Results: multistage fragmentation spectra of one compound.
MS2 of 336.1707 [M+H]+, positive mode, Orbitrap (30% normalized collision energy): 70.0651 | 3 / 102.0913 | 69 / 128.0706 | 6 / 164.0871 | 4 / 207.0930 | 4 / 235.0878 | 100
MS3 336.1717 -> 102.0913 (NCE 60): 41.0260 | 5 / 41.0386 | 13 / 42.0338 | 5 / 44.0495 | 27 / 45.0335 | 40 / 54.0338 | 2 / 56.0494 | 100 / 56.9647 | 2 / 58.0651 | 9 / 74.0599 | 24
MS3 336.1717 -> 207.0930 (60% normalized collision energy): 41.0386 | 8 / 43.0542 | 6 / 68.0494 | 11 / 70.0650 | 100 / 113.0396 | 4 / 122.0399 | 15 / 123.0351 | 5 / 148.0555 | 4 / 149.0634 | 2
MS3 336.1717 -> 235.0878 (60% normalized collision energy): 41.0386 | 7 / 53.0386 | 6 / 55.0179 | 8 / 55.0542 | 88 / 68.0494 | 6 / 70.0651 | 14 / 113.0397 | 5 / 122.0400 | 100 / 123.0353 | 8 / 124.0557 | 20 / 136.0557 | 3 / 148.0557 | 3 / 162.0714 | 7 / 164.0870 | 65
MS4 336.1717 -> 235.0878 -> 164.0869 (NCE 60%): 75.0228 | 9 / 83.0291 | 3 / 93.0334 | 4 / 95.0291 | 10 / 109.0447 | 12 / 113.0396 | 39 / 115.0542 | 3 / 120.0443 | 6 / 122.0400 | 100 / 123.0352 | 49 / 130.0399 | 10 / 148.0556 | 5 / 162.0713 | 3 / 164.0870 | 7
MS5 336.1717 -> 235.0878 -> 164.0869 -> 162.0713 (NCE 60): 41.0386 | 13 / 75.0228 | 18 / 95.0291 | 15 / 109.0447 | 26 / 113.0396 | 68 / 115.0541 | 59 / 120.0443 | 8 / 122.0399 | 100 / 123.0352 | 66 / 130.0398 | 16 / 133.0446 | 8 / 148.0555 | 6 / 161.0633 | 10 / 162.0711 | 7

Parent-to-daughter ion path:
C17H23FN3O3+ -(C12H11FN2O2)-> C5H12NO+
C17H23FN3O3+ -(C6H11NO2)-> C11H12FN2O+
C17H23FN3O3+ -(C5H11NO)-> C12H12FN2O2+ -(C2HNO2)-> C10H11FN+ -(H2)-> C10H9FN+
- What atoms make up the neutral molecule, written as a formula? C17H22FN3O3
- Deduced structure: O=C(NC1CCCN(c2ccccc2F)C1=O)N1CCCOCC1
